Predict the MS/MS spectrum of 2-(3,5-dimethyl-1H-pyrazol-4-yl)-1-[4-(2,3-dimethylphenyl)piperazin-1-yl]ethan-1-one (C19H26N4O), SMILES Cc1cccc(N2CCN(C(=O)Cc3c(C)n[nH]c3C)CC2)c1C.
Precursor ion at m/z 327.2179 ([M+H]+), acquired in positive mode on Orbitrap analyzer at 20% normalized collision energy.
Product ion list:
mz,intensity,formula
327.2186,100,C19H27N4O+
284.1766,9,C17H22N3O+
206.1293,8,C11H16N3O+
191.1546,52,C12H19N2+
189.1390,4,C12H17N2+
109.0762,15,C6H9N2+
